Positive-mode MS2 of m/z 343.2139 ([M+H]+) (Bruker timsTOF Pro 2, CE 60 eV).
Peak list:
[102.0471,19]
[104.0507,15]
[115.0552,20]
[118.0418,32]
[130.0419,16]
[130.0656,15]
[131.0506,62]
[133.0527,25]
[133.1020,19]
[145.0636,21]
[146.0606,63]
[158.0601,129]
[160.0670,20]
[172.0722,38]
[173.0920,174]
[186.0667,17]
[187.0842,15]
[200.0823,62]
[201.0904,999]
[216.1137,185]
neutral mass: 342.2056
precursor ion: C19H27N4O2+
fragments: 216.1137 C12H14N3O+; 200.0823 C11H10N3O+; 158.0601 C10H8NO+
formula: C19H26N4O2
smiles: COc1ccccc1-c1cc(N(C)CC(=O)N2CCCCCC2)n[nH]1
